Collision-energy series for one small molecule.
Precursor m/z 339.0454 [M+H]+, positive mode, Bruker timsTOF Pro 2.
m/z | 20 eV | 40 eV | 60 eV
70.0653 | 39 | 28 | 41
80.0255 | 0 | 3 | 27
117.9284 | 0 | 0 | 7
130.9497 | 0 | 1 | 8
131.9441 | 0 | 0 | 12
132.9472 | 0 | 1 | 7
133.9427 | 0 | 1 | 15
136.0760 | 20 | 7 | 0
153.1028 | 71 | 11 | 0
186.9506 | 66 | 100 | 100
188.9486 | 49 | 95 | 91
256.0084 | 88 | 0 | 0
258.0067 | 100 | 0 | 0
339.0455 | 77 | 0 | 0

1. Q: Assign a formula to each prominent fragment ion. 256.0084 C9H11BrN3O+; 186.9506 C5H4BrN2O+; 153.1028 C8H13N2O+; 136.0760 C8H10NO+; 70.0653 C4H8N+
2. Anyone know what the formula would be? C13H15BrN4O2
3. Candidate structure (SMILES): Cc1cc(C2CCCN2C(=O)c2[nH]nc(C)c2Br)no1
